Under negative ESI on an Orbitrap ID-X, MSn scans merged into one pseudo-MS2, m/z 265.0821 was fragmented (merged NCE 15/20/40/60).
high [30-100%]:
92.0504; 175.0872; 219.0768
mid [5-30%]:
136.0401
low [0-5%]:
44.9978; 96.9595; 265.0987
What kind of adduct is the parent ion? [M+HCOO]-
Assigned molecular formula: C11H12N2O3
Structure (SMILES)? O=C(Nc1ccc(C(=O)O)cc1)NC1CC1
